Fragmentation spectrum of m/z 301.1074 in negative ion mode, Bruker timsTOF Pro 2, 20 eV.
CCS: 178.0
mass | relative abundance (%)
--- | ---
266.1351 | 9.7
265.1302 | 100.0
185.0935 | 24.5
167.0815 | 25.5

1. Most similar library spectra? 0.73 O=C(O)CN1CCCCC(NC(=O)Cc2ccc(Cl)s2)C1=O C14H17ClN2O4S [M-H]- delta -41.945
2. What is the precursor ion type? [M+Cl]-
3. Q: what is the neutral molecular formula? C12H18N4O3
4. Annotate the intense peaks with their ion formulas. 265.1302 C12H17N4O3-, 185.0935 C8H13N2O3-, 167.0815 C8H11N2O2-
5. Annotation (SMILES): O=C(CN1CCCCC(O)C1=O)NCc1ncc[nH]1
6. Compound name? 2-(3-hydroxy-2-oxoazepan-1-yl)-N-[(1H-imidazol-2-yl)methyl]acetamide
